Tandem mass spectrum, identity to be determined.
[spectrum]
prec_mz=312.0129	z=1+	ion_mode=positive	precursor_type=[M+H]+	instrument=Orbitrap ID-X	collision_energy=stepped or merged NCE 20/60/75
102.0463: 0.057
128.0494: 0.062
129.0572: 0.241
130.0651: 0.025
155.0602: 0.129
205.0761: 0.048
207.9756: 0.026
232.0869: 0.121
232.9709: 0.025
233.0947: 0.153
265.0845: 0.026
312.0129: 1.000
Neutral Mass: 311.0058
Neutral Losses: Br (a bromine radical) to 233.0947; BrH (hydrogen bromide) to 232.0869
Formula: C15H10BrN3
Rdbe: 12
Smiles: Brc1cc(-c2ccccn2)nc(-c2ccccn2)c1
Name: 4'-Bromo-2,2':6',2''-terpyridine
